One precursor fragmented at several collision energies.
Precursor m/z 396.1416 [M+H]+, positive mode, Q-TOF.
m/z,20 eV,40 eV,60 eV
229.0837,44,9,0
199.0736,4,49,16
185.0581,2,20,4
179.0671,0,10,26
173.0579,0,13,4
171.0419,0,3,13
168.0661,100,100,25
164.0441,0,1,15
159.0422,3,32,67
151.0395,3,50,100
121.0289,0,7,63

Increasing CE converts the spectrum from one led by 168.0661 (C8H10NO3+) to one led by 151.0395 (C8H7O3+).
Formula: C20H20F3NO4
Smiles: O=C(NC1(c2cccc(C(F)(F)F)c2)CCOCC1)c1occ2c1CCOC2
